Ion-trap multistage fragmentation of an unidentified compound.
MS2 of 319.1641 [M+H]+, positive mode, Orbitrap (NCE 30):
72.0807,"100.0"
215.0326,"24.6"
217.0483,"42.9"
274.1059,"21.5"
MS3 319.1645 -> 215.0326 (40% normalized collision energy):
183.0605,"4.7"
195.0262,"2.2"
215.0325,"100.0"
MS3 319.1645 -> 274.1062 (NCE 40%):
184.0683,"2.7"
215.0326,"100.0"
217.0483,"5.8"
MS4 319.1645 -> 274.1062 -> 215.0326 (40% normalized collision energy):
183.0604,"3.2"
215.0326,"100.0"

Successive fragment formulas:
C18H24FN2S+ -(C5H16N2)-> C13H8FS+
C18H24FN2S+ -(C2H7N)-> C16H17FNS+ -(C3H9N)-> C13H8FS+
1. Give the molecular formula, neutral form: C18H23FN2S
2. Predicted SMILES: CN(C)CCN(C)Cc1ccccc1Sc1ccccc1F
